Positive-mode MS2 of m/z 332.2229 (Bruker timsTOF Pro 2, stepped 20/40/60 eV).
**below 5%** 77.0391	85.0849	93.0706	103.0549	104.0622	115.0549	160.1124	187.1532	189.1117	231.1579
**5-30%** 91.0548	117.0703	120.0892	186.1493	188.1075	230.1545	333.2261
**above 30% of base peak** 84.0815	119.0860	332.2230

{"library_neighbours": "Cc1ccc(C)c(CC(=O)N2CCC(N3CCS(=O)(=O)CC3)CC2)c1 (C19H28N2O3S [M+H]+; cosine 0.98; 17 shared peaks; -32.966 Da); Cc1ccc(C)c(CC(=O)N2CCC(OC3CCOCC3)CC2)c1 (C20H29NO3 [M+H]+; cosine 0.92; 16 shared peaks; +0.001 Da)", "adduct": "[M+H]+", "candidate_formulas": "C13H29N7OS (+0.6 ppm), C20H29NO3 (+2.7 ppm), C18H31F2NS (+3.3 ppm), C13H26FN7O2 (+7.3 ppm), C17H33NO3S (-7.5 ppm); 12 CHNOPSFCl formulas within 10 ppm", "formula": "C20H29NO3", "smiles": "CCc1ccccc1CC(=O)N1CCC(OCC2CCOC2)CC1", "name": "2-(2-ethylphenyl)-1-{4-[(oxolan-3-yl)methoxy]piperidin-1-yl}ethan-1-one"}
